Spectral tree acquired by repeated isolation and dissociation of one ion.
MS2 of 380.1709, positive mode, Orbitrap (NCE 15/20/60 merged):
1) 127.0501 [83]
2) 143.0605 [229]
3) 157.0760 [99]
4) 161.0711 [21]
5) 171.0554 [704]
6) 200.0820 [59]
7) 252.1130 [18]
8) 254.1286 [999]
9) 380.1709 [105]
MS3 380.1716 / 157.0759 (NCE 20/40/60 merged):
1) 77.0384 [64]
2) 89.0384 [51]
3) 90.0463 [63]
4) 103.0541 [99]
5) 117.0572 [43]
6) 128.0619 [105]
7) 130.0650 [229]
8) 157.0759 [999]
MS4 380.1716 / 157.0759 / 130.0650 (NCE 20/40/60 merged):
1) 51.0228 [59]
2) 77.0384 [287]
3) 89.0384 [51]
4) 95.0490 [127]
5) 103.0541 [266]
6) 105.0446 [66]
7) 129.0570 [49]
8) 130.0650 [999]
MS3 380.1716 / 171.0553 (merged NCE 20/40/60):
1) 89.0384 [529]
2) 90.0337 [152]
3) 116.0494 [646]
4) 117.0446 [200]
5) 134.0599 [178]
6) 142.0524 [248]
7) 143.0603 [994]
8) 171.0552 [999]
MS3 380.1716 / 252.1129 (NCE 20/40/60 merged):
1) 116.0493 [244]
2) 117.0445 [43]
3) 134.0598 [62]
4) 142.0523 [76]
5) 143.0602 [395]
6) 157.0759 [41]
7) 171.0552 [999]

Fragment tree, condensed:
C20H22N5O3+, minus C10H13N3O3 gives C10H9N2+, minus CHN gives C9H8N+
C20H22N5O3+, minus C10H15N3O2 gives C10H7N2O+
C20H22N5O3+, minus C5H8N2O2 gives C15H14N3O+
Which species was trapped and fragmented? [M+H]+
Provide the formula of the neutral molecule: C20H21N5O3
Proposed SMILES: COc1cnc(OC2CCN(C(=O)c3cccc(-n4cccn4)c3)CC2)nc1
